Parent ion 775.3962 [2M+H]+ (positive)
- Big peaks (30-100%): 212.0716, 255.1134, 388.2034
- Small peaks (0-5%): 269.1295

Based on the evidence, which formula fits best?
C24H25N3O2
Structure, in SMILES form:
CN1CCN(C(=O)c2ccc(Oc3cc(C)ccn3)cc2)C(c2ccccc2)C1
Instrument:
Bruker timsTOF Pro 2
CE:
stepped 20/40/60 eV
CCS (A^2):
284.4
